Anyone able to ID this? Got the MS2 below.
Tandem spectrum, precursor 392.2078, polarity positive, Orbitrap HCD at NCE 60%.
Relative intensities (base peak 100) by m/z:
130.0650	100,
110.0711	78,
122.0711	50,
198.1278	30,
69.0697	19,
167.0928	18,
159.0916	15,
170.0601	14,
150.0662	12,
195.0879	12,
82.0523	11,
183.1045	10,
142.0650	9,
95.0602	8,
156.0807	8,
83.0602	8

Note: [M+H]+ assumed; M = 392.2078 - 1.0073 = 391.2005 Da.
32 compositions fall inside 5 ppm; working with C22H25N5O2 (-0.8 ppm; RDBE 13).
Peak-by-peak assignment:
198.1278 C14H16N+, loss of C8H10N4O2
170.0601 C11H8NO+, loss of C11H18N4O
167.0928 C7H11N4O+, loss of C15H15NO
159.0916 C10H11N2+, loss of C12H15N3O2
150.0662 C7H8N3O+, loss of C15H18N2O
130.0650 C9H8N+, loss of C13H18N4O2
122.0711 C6H8N3+, loss of C16H18N2O2
110.0711 C5H8N3+, loss of C17H18N2O2; histidine immonium
69.0697 C5H9+, loss of C17H17N5O2
Bond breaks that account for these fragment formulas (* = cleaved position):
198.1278 *CC1(C(C)(C)C=C)c2ccccc2NC1*
110.0711 *NC(*)Cc1cnc[nH]1
69.0697 *C(C)(C)C=C
What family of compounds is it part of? Pyrroloindoles
Top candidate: 3,12-Dihydroroquefortine, C22H25N5O2, SMILES C=CC(C)(C)C12CC3C(=O)NC(Cc4cnc[nH]4)C(=O)N3C1Nc1ccccc12
